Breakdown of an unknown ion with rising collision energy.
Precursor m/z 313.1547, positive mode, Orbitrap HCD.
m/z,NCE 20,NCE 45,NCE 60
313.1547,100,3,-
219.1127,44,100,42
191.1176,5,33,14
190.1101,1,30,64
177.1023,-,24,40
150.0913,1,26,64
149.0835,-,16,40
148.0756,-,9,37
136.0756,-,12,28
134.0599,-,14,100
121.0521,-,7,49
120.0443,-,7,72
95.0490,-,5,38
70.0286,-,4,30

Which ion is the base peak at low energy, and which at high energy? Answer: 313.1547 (C18H21N2O3+) and 134.0599 (C8H8NO+), respectively.
Question: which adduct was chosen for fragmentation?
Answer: [M+H]+
Question: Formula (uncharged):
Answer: C18H20N2O3
Question: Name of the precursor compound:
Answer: phenyl 4-(2-methoxyphenyl)piperazine-1-carboxylate
Question: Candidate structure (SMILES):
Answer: c1ccccc1OC(=O)N1CCN(c2ccccc2OC)CC1
